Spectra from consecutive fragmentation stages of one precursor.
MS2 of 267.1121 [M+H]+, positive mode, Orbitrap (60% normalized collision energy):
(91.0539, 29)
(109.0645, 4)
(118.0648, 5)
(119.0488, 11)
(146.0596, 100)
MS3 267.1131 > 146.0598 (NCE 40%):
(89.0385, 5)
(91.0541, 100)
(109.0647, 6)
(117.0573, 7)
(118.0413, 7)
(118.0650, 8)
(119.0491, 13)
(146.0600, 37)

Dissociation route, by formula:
C16H15N2O2+ -(C7H7NO)-> C9H8NO+
{"formula": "C16H14N2O2", "smiles": "c1cccc2c1CN(CC(=O)Nc1ccccc1)C2=O"}
